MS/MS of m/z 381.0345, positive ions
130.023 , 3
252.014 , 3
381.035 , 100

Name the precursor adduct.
[M+H]+
What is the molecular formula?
C18H13BrN4O
Assigned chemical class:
Organoheterocyclic compounds > Diazanaphthalenes > Benzodiazines
Functional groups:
amide; aniline nitrogen; benzene ring; pyrimidine; aryl bromide; alkyne
Write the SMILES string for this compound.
CC#CC(=O)Nc1ccc2ncnc(Nc3cccc(Br)c3)c2c1
Instrument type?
Orbitrap ID-X
Energy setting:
NCE 20%
